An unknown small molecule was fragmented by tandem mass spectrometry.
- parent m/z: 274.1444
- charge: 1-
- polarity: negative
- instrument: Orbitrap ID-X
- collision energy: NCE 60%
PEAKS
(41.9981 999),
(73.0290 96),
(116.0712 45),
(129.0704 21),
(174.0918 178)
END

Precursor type [M-H]-; M(neutral) = 274.1444 + 1.0073 = 275.1517 Da.
Q: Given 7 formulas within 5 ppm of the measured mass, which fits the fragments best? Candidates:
C11H22ClN5O +1.4 ppm, 75%
C16H21NO3 -1.7 ppm, 100%
C10H22N5O2P +2.1 ppm, 98%
C9H18FN7O2 +3.9 ppm, 100%
Rather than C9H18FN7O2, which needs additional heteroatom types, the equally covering C16H21NO3 is selected (-1.7 ppm, RDBE 7).
Fragment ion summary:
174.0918 C11H12NO-, loss of C5H8O2
116.0712 C5H10NO2-, loss of C11H10O
73.0290 C3H5O2-, loss of C13H15NO
41.9981 CNO-, loss of C15H20O2; cyanate
Fragment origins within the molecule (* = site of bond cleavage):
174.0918 *NC(=O)C1CCc2ccccc2C1
116.0712 *NC(C)C(C)C(=O)O
73.0290 *C(C)C(=O)O
Pretty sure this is 2-methyl-3-[(1,2,3,4-tetrahydronaphthalen-2-yl)formamido]butanoic acid, C16H21NO3, SMILES CC(NC(=O)C1CCc2ccccc2C1)C(C)C(=O)O.
